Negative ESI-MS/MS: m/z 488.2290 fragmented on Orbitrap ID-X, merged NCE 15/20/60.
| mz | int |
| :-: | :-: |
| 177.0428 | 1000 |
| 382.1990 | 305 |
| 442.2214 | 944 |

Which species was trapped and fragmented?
[M+HCOO]-
Candidate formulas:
C25H33NO6 (0.0 ppm), C18H39ClFN5S2 (-2.6 ppm), C17H36F2N5O2PS (+2.8 ppm), C20H33F4NO5 (+3.0 ppm), C20H34ClF4N3O (-4.2 ppm); 44 CHNOPSFCl formulas within 5 ppm
Which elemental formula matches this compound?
C25H33NO6
What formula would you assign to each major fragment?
442.2214 C25H32NO6-; 177.0428 C9H7NO3-
Superclass/class:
Isoindoles and derivatives / Isoindoles
Elucidated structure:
CC(=O)OC1CC2(C)C(CCC(C)C23Cc2c(O)cc4c(c2O3)CNC4=O)C(C)(C)C1O
Identity:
Stachyin A
